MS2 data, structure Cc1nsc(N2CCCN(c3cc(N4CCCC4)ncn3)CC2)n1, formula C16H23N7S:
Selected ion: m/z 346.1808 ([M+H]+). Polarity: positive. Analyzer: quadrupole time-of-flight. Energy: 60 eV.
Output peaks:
BIG PEAKS (over 30%) | 121.0767, 177.1143, 203.1300, 205.1457
MID-SIZE PEAKS (5 to 30%) | 87.0021, 113.0175, 115.0332, 128.0283, 135.0684, 141.0488, 156.0597, 161.0826, 163.1040, 165.1146, 189.1143, 190.1151, 191.1299, 231.1612, 273.1833
